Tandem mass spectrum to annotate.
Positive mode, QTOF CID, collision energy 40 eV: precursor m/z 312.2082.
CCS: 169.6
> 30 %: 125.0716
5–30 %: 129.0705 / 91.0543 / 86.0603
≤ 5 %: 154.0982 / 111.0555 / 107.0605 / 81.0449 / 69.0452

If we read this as [M+H]+, the neutral should be 312.2082 - 1.0073 = 311.2009 Da.
Neutral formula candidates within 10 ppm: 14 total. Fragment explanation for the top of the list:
C16H26FN3O2 +0.1 ppm, 93%
C17H30NO2P -1.6 ppm, 13%
C19H25N3O +3.7 ppm, 100%
C16H29N3OS -7.1 ppm, 93%
C12H22FN9 +8.7 ppm, 20%
The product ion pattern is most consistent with C19H25N3O (mass error +3.7 ppm, RDBE 9).
Product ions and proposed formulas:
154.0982 C7H12N3O+, loss of C12H14
129.0705 C10H9+, loss of C9H17N3O
125.0716 C6H9N2O+, loss of C13H17N
91.0543 C7H7+, loss of C12H19N3O
86.0603 C4H8NO+, loss of C15H18N2
Structure: OC(CN1CC2CCCCC21c1ccccc1)Cn1cccn1 (C19H25N3O).
